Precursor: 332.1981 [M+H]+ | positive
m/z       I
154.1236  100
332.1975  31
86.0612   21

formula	C18H25N3O3
fragments	154.1236 C9H16NO+; 86.0612 C4H8NO+
groups	amide, tertiary amine, benzene ring, morpholine
smiles	Cc1cc(NC(=O)C2COCCN2CC2CCC2)ccc1C(N)=O
name	N-(4-carbamoyl-3-methylphenyl)-4-(cyclobutylmethyl)morpholine-3-carboxamide
instrument	Bruker timsTOF Pro 2
collision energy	20/40/60 eV combined
ccs	187.9
